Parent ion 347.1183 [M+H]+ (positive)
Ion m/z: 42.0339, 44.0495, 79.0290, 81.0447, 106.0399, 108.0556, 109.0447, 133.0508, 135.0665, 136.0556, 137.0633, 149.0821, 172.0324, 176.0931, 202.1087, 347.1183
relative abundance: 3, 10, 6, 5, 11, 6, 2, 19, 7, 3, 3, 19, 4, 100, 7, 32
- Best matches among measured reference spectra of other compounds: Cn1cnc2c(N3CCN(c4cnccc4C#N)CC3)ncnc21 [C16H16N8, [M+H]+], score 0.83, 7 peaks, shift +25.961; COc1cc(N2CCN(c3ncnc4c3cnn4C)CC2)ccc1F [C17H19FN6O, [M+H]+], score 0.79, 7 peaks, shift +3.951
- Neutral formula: C16H16ClFN6
- Assign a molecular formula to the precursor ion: C16H17ClFN6+
- Marker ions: 109.0447 = fluorobenzyl
- 2D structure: N1(c2ccc(F)c(Cl)c2)CCN(c2ncnc3c2ncn3C)CC1
- Instrument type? Orbitrap ID-X, MSn scans merged into one pseudo-MS2
- Collision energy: merged NCE 20/40/45/60
